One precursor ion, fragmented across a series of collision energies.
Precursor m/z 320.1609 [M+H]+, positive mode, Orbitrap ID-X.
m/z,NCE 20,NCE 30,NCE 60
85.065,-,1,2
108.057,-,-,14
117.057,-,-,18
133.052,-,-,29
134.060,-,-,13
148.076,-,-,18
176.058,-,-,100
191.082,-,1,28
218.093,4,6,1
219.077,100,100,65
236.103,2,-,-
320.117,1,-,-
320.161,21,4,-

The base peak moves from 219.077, C11H11N2O3+, at the lowest energy to 176.058, C9H8N2O2+, at the highest.
1. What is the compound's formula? C16H21N3O4
2. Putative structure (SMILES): COc1ccc(C(=O)NC2(C)CCOC2)cc1N1CCNC1=O
